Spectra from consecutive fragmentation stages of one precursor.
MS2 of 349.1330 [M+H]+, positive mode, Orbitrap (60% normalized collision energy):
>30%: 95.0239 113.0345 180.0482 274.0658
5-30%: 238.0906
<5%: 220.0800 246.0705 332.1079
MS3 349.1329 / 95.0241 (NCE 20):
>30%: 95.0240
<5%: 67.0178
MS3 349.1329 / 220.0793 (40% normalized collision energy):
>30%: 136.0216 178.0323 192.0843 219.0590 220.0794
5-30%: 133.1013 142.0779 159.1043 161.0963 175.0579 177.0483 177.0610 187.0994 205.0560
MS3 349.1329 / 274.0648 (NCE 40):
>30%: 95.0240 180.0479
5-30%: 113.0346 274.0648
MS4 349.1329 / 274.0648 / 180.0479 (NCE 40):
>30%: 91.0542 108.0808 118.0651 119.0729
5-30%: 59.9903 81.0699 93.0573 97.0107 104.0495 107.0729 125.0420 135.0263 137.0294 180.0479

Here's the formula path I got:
C16H21N4O3S+, minus C12H18N2O2S gives C4H3N2O+
C16H21N4O3S+, minus C4H7N3O2 gives C12H14NOS+
C16H21N4O3S+, minus C3H9NO gives C13H12N3O2S+, minus C4H2N2O gives C9H10NOS+
formula: C16H20N4O3S
smiles: c1(C(N)=O)c(NC(=O)c2ccn[nH]2)sc2c1CC(C)(C)OC2(C)C
